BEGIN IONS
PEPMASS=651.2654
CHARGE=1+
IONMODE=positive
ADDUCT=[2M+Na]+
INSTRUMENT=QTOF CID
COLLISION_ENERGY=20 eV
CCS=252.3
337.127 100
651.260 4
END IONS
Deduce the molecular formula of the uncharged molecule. C16H18N4O3
